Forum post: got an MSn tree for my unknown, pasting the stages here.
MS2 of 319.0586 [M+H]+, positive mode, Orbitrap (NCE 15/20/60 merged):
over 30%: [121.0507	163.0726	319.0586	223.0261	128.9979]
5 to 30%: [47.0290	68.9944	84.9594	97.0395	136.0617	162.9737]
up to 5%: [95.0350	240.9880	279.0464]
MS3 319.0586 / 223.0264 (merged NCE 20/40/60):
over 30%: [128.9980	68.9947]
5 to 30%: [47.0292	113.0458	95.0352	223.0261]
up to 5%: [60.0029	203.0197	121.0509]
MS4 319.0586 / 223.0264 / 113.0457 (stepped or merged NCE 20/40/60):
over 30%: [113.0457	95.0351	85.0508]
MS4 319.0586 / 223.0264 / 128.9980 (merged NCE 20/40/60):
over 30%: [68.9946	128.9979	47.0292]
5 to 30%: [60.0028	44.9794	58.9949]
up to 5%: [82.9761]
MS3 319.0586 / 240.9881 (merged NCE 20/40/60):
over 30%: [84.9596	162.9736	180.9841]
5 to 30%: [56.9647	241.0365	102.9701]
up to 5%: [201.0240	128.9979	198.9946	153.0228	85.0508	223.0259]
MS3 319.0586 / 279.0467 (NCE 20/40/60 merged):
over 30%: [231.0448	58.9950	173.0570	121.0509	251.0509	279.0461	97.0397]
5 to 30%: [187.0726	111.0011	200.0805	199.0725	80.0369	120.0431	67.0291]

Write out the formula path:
C10H10F3N6OS+, minus C4H4N2O gives C6H6F3N4S+, minus C3H2N4 gives C3H4F3S+
C10H10F3N6OS+, minus F2H2 gives C10H8FN6OS+
1. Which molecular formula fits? C10H9F3N6OS
2. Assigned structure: c1(-n2ncnc2NC(=O)C(C)SC(F)(F)F)ncccn1
